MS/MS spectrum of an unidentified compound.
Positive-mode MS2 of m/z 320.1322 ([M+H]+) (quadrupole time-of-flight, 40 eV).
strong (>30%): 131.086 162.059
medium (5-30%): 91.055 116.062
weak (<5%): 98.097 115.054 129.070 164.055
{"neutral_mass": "319.1242", "precursor_ion": "C17H22NO3S+", "fragments": "162.059 C6H12NO2S+; 131.086 C10H11+; 129.070 C10H9+; 116.062 C9H8+; 91.055 C7H7+", "diagnostic_ions": "91.055 = benzyl/tropylium", "formula": "C17H21NO3S", "rdbe": "8", "groups": "amide; benzene ring; pyrrolidine", "smiles": "O=C(Cc1cccc(C2CC2)c1)N1CC2CS(=O)(=O)CC2C1"}
